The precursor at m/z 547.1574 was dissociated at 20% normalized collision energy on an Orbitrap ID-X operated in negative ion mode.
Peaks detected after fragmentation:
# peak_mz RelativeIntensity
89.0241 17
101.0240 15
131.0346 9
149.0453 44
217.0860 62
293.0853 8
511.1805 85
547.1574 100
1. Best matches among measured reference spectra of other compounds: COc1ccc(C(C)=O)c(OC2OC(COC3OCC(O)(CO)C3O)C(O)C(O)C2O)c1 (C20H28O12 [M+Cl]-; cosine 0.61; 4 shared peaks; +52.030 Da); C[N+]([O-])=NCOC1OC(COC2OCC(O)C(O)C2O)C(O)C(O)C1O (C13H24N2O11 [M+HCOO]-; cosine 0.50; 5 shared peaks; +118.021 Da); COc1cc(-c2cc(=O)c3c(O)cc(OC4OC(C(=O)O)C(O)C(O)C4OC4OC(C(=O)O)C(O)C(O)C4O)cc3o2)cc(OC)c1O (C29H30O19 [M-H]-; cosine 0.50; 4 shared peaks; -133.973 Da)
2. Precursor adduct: [M+Cl]-
3. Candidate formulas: C16H36N2O14S (-1.4 ppm), C25H34Cl2F4O2 (+1.6 ppm), C29H26ClFN6 (-2.2 ppm), C24H32O12 (-2.7 ppm), C29H31ClF2N2S (+3.0 ppm); 206 CHNOPSFCl formulas within 5 ppm
4. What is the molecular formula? C24H32O12
5. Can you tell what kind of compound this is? Carbohydrates and carbohydrate conjugates
6. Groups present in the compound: ketone, alcohol, glycoside, benzene ring
7. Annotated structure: C=C(COC1OC(COC2OCC(O)(CO)C2O)C(O)C(O)C1O)C1Cc2cc(C(C)=O)ccc2O1
